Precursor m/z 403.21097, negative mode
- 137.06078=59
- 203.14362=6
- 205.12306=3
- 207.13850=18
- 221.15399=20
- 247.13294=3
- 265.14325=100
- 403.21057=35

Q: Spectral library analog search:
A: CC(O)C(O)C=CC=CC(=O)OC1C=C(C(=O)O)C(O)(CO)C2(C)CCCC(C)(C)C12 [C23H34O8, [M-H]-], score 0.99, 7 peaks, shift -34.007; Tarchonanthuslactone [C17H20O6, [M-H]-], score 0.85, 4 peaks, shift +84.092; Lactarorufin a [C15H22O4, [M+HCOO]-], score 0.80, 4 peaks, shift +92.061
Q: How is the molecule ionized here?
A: [M-H]-
Q: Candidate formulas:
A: C14H31F3N6O2S (+0.3 ppm), C24H33FO2S (-0.7 ppm), C20H24N10 (-0.7 ppm), C23H32O6 (-4.1 ppm); 39 CHNOPSFCl formulas within 5 ppm
Q: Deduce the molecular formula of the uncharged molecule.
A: C23H32O6
Q: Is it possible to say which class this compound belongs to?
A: Fatty acid esters
Q: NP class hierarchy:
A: Terpenoids / Sesquiterpenoids
Q: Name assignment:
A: Ustusoic acid A
Q: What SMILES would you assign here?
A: CC=CC=CC=CC(=O)OC1C=C(CO)C(O)(C(=O)O)C2(C)CCCC(C)(C)C12
Q: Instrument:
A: Orbitrap ID-X
Q: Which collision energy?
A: 20% (normalized)
